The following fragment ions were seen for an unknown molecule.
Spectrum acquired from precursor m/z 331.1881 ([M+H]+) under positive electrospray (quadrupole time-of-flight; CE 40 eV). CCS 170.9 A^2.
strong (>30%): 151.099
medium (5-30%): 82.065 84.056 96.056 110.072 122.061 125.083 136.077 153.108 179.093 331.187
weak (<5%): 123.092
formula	C16H22N6O2
groups	amide, methoxy, tertiary amine, pyridine
smiles	c1cnc(OC)c(CCNC(=O)C2Cn3c(C)nnc3CN2C)c1
